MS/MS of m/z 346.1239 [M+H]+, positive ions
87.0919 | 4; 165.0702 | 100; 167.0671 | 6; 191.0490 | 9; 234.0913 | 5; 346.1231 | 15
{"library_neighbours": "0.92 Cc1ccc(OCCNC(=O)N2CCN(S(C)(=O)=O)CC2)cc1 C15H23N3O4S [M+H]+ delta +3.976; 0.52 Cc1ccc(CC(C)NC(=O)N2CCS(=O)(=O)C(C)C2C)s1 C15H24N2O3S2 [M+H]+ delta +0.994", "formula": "C14H20FN3O4S", "smiles": "CS(=O)(=O)N1CCN(C(=O)NCCOc2ccc(F)cc2)CC1", "instrument": "Bruker timsTOF Pro 2", "collision_energy": "20 eV", "ccs": "172.6"}
